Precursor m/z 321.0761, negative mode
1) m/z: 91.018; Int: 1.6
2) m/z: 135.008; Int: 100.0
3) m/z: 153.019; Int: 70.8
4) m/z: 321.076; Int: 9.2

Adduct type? [M-H]-
State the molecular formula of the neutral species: C19H14O5
Main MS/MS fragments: 153.019 C7H5O4-, 135.008 C7H3O3-
Enter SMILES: O=C(COC(=O)c1ccc(O)cc1O)c1ccc2ccccc2c1
Instrument: Orbitrap ID-X
Energy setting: 15% (normalized)
